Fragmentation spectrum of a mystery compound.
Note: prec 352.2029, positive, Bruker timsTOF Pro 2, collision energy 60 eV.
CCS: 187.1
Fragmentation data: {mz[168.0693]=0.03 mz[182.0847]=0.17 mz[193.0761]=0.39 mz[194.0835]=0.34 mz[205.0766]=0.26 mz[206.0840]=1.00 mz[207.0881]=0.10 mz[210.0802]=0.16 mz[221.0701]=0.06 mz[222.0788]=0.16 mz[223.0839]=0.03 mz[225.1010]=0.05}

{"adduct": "[M+H]+", "neutral_mass": "351.1947", "formula": "C21H25N3O2", "smiles": "c1cc(OC)ccc1-n1c(CN(C)CC2(CO)CC2)nc2ccccc21", "name": "{1-[({[1-(4-methoxyphenyl)-1H-1,3-benzodiazol-2-yl]methyl}(methyl)amino)methyl]cyclopropyl}methanol"}
